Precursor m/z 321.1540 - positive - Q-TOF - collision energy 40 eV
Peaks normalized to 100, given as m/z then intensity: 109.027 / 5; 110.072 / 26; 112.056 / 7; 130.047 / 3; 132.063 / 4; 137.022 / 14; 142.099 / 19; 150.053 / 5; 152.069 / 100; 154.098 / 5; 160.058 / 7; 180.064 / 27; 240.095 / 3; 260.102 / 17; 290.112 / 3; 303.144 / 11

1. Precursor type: [M+H]+
2. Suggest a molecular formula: C13H19F3N4O2
3. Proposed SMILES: COCCn1ccc(NC(=O)C2CN(C)CC2C(F)(F)F)n1
